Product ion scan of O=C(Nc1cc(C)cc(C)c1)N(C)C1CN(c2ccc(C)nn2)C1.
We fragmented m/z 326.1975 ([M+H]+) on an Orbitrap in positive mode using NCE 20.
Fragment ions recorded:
over 30% at m/z 148.087 / 179.129 / 326.197.
up to 5% at m/z 160.112 / 217.133.
